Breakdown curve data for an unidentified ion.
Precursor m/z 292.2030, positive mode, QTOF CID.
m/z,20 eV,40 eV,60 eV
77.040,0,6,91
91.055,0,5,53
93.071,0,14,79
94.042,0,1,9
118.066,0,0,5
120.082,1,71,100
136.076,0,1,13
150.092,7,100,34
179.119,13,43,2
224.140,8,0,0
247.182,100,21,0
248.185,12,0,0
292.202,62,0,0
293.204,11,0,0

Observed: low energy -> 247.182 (C15H23N2O+) base peak; high energy -> 120.082 (C8H10N+) base peak.
ADDUCT	[M+H]+
FORMULA	C16H25N3O2
SMILES	COc1c(C)cnc(CN(CC(N)=O)C2CCCC2)c1C
